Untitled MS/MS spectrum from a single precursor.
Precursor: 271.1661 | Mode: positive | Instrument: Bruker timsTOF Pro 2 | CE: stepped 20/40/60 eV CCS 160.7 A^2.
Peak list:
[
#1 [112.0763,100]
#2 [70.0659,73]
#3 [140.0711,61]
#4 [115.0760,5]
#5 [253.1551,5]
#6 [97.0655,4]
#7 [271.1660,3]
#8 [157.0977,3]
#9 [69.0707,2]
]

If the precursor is [M+H]+, then M = 271.1661 - 1.0073 = 270.1588 Da.
Note: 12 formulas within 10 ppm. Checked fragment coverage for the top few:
C13H22N2O4 +3.2 ppm, 100%
C11H19FN6O -6.0 ppm, 71%
C7H23N6O3P +7.0 ppm, 34%
C13H22N2O4 accounts for the largest share of fragment intensity and is selected (+3.2 ppm, RDBE 4).
Peak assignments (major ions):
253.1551 C13H21N2O3+, loss of water (H2O)
140.0711 C7H10NO2+, loss of C6H13NO2
115.0760 C6H11O2+, loss of C7H12N2O2
112.0763 C6H10NO+, loss of C7H13NO3
97.0655 C6H9O+, loss of C7H14N2O3
70.0659 C4H8N+, loss of C9H15NO4; pyrrolinium (proline/pyrrolidine immonium)
Structure: CC(=O)N1CCCC1C(=O)NC(C)(C)CCC(=O)O (C13H22N2O4).
